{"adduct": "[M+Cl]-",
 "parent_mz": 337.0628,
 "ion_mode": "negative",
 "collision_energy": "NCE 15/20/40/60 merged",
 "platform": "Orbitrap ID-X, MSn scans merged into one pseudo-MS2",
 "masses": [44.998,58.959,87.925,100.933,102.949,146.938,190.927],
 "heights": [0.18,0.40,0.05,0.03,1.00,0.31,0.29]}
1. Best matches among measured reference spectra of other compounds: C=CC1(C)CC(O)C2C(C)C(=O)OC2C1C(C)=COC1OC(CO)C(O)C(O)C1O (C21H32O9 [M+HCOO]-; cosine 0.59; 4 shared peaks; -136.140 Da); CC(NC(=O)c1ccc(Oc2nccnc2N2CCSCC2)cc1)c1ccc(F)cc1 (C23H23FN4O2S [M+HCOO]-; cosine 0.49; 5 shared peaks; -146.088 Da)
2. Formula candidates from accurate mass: C15H15ClN4O (-0.1 ppm), C18H16F2S (-2.2 ppm), C11H16FN4O3P (-3.3 ppm), C12H16ClFN4O2 (-3.9 ppm); 27 CHNOPSFCl formulas within 5 ppm
3. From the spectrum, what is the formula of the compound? C15H15ClN4O
